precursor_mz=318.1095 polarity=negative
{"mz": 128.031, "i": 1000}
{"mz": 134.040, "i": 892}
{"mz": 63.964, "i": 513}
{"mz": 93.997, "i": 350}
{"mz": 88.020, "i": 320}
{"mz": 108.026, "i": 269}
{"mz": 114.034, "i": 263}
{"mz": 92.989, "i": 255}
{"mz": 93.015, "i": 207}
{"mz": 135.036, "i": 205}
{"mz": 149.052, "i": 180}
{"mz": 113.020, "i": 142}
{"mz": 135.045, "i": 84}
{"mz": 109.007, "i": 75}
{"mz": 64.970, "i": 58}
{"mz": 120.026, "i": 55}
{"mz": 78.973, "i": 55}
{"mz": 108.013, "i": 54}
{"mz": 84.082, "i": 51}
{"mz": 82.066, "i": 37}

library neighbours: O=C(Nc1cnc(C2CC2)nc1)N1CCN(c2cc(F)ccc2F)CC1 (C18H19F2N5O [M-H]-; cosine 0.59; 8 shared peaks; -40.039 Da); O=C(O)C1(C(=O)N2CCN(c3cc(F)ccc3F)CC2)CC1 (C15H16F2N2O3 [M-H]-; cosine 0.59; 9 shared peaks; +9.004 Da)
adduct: [M-H]-
neutral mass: 319.1166
candidate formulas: C13H19F2N3O2S (+0.5 ppm), C14H23FNO2PS (-1.1 ppm), C9H22ClN3O7 (+6.7 ppm); 48 CHNOPSFCl formulas within 10 ppm
formula: C13H19F2N3O2S
precursor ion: C13H18F2N3O2S-
fragments: 149.052 C8H6FN2-, 134.040 C8H5FN-, 128.031 C6H4F2N-, 108.026 C6H3FN-, 93.997 CH4NO2S-, 92.989 CH3NO2S-, 88.020 C6H2N-, 63.964 O2S-
smiles: CNS(=O)(=O)N1CCN(c2ccc(F)cc2F)CCC1C
instrument: Bruker timsTOF Pro 2
collision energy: 60 eV
ccs: 168.9
